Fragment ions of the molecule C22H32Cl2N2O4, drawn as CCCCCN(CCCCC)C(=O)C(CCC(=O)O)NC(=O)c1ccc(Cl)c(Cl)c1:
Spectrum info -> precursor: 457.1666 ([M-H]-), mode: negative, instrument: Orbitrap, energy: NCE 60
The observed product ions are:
mzs: [41.998, 71.013, 82.029, 144.961, 183.972, 188.951, 198.959, 227.962, 237.983]
intensities: [149, 164, 46, 999, 720, 319, 65, 354, 129]
annotation: ["CNO-", "C3H3O2-", "C4H4NO-", "C6H3Cl2-", "C8H4Cl2N-", null, "C8H3Cl2NO-", "C9H4Cl2NO2-", "C11H6Cl2NO-"]
